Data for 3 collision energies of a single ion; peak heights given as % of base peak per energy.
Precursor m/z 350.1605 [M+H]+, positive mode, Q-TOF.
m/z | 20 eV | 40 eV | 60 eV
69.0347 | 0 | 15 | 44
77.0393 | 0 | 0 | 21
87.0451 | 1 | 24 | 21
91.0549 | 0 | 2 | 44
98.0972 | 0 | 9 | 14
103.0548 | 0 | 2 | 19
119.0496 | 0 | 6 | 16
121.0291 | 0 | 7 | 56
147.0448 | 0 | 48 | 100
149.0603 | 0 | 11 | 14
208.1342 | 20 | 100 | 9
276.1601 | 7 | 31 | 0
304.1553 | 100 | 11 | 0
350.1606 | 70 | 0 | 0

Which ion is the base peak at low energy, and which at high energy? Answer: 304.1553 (C17H22NO4+) and 147.0448 (C9H7O2+), respectively.
{"fragments": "304.1553 C17H22NO4+; 276.1601 C16H22NO3+; 208.1342 C12H18NO2+; 149.0603 C9H9O2+; 147.0448 C9H7O2+; 121.0291 C7H5O2+; 119.0496 C8H7O+; 103.0548 C8H7+", "formula": "C18H23NO6", "smiles": "CCCN(CC1COc2ccccc2O1)C(=O)C1CCC(C(=O)O)O1"}
